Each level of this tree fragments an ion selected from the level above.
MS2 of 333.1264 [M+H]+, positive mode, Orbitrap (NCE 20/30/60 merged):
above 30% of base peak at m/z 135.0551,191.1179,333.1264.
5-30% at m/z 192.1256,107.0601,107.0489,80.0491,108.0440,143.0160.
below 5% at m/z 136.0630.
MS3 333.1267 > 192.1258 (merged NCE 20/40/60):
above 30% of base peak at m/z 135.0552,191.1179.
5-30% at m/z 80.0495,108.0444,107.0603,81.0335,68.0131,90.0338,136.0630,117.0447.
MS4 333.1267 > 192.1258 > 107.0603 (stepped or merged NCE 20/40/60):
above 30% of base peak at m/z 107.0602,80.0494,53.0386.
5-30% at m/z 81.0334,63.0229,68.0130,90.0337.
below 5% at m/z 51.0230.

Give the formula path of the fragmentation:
C17H21N2O3S+ -(C6H5O2S)-> C11H16N2O+ -(C5H9O)-> C6H7N2+
1. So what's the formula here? C17H20N2O3S
2. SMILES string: CCCCOc1ccc(C=NNS(=O)(=O)c2ccccc2)cc1
